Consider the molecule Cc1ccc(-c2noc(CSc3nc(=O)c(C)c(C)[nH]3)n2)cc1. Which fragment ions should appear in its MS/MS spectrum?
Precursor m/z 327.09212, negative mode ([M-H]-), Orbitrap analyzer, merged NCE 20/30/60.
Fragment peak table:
41.99806 / 16, 57.97508 / 29, 123.05567 / 2, 148.05097 / 2, 155.02787 / 14, 167.02787 / 100, 168.03573 / 7, 327.09302 / 27
